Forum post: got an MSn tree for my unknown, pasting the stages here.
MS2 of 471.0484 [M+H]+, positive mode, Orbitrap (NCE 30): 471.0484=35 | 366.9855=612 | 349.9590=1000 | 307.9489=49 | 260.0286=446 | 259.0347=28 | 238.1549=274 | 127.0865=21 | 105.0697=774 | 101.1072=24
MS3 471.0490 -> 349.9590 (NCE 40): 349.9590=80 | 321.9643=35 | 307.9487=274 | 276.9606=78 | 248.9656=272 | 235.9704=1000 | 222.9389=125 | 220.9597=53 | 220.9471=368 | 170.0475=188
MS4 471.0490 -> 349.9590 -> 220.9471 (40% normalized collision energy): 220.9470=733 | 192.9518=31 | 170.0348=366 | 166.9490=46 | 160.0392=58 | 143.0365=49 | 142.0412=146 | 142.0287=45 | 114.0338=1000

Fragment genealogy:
C21H20BrN4O2S+ -(C8H11N)-> C13H9BrN3O2S+
{"formula": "C21H19BrN4O2S", "smiles": "CC(NC(=O)CSc1nnc(-c2cc3cc(Br)ccc3o2)n1C)c1ccccc1"}
